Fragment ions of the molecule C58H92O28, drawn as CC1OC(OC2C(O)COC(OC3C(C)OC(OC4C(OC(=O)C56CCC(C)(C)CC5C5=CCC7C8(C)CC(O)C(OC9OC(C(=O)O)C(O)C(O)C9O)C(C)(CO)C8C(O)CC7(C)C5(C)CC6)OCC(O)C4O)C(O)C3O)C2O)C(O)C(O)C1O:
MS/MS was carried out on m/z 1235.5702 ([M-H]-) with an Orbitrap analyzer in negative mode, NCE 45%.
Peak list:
tall (30-100%)	113.0241 [C5H5O3-]	99.0084 [C4H3O3-]	85.0292 [C4H5O2-]	75.0084 [C2H3O3-]	71.0135 [C3H3O2-]
medium (5-30%)	617.3698 [C35H53O9-]	503.3368	455.3161	277.0911 [C11H17O8-]	157.0140 [C6H5O5-]	143.0344 [C6H7O4-]	131.0347 [C5H7O4-]	87.0082 [C3H3O3-]	72.9927 [C2HO3-]
